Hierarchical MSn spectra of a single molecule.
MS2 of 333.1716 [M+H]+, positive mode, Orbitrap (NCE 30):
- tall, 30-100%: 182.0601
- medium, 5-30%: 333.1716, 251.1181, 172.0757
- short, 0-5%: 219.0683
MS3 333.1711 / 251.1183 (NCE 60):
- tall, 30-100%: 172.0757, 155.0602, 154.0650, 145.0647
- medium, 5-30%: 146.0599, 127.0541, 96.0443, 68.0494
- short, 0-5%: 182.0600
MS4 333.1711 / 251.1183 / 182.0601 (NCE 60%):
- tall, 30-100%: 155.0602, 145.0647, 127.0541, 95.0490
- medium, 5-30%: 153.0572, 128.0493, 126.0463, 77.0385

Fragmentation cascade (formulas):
C20H21N4O+, minus C4H6N2 gives C16H15N2O+, minus C4H7N gives C12H8NO+
- Which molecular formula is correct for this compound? C20H20N4O
- Structure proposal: Cc1cnn(C2CCN(C(=O)c3cncc(-c4ccccc4)c3)C2)c1
